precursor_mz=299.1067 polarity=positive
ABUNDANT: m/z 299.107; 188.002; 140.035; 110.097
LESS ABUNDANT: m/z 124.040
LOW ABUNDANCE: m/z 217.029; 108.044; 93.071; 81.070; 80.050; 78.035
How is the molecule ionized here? [M+H]+. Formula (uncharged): C13H18N2O4S. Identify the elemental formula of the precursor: C13H19N2O4S+. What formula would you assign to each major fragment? 188.002 C6H6NO4S+, 124.040 C6H6NO2+, 110.097 C7H12N+. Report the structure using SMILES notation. Cn1cc(S(=O)(=O)N2CC3CCCC3C2)cc1C(=O)O. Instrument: Bruker timsTOF Pro 2. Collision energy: 20/40/60 eV combined. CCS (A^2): 166.1.
